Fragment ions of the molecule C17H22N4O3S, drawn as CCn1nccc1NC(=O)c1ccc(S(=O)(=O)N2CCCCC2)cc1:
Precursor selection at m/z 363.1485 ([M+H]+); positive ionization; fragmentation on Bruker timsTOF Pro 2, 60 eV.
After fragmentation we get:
77.0401 (23), 84.0821 (15), 91.0554 (4), 92.0505 (4), 104.0266 (16), 104.0504 (7), 105.0344 (25), 117.0578 (4), 118.0658 (6), 130.0657 (4), 132.0484 (11), 132.0820 (14), 145.0892 (5), 158.0969 (3), 160.1128 (33), 169.0646 (21), 187.0750 (5), 188.1078 (100), 215.1062 (5), 253.1457 (5)
